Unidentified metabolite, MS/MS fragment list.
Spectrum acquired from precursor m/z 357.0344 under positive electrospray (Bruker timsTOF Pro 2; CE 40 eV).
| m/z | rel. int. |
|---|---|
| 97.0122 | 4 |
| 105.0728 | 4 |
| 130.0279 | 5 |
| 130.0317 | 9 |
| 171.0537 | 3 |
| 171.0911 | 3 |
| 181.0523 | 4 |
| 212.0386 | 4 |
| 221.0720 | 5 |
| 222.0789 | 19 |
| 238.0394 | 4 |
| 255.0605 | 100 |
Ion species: [M+Na]+. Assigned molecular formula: C15H14N2O3S2. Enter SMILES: CS(=O)(=O)CCn1nc(-c2cccs2)c2ccccc2c1=O.
